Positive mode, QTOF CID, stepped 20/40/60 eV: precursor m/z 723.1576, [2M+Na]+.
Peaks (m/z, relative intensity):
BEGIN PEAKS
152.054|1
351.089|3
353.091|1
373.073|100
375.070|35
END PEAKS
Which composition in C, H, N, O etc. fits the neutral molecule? C17H16ClFN2O3
Note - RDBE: 10
